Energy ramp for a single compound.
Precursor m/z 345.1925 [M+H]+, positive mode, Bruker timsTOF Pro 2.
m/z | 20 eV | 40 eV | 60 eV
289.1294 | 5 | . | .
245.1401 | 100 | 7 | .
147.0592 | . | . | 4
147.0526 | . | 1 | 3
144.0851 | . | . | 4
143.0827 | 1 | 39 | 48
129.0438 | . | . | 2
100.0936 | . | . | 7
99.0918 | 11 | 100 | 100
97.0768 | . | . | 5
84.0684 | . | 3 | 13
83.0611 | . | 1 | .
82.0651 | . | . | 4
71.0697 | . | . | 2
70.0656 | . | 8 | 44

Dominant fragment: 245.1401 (C13H17N4O+) at low energy, 99.0918 (C5H11N2+) at high energy.
formula	C18H24N4O3
smiles	CC(C)(C)OC(=O)N1CCN(Cc2nc3ccccc3c(=O)[nH]2)CC1
